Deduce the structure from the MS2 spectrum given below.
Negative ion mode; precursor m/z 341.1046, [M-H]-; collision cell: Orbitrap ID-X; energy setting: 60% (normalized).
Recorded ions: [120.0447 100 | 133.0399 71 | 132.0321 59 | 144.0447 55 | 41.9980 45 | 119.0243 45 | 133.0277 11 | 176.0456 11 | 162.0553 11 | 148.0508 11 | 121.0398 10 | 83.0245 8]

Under [M-H]-, neutral M equals 341.1046 + 1.0073 = 342.1119 Da.
Mass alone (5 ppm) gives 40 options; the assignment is C17H15FN4O3, error -2.8 ppm, RDBE 12.
Taking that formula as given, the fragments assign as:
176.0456 C8H6N3O2-, loss of C9H8FNO
148.0508 C7H6N3O-, loss of C10H8FNO2
144.0447 C9H6NO-, loss of C8H8FN3O2
133.0399 C7H5N2O-, loss of C10H9FN2O2
133.0277 C6H3N3O-, loss of C11H11FNO2
132.0321 C7H4N2O-, loss of C10H10FN2O2
120.0447 C7H6NO-, loss of C10H8FN3O2
119.0243 C6H3N2O-, loss of C11H11FN2O2
41.9980 CNO-, loss of C16H14FN3O2; cyanate
Final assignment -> N-(2-FLUORO-5-METHYLPHENYL)-2-[5-(5-METHYL-1,3,4-OXADIAZOL-2-YL)-2-OXO-1,2-DIHYDROPYRIDIN-1-YL]ACETAMIDE, C17H15FN4O3, Cc1ccc(F)c(NC(=O)Cn2cc(-c3nnc(C)o3)ccc2=O)c1
